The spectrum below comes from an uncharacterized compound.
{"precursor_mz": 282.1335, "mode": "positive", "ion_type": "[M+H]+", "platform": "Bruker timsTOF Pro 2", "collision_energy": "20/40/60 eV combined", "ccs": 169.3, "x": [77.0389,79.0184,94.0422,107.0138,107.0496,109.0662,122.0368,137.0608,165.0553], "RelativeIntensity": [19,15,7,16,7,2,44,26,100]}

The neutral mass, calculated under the [M+H]+ assumption, is 282.1335 - 1.0073 = 281.1262 Da.
17 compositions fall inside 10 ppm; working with C14H19NO5 (-0.4 ppm; RDBE 6).
Peak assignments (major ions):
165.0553 C9H9O3+, loss of C5H11NO2
137.0608 C8H9O2+, loss of C6H11NO3
122.0368 C7H6O2+, loss of C7H14NO3
107.0496 C7H7O+, loss of C7H13NO4
94.0422 C6H6O+, loss of C8H14NO4
77.0389 C6H5+, loss of C8H15NO5; phenyl
Bond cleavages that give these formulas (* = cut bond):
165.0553 *C(=O)c1cc(OC)cc(OC)c1
137.0608 *c1cc(OC)cc(OC)c1
The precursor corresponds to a C14H19NO5 species with structure CCCOC(=O)CNC(=O)c1cc(OC)cc(OC)c1.
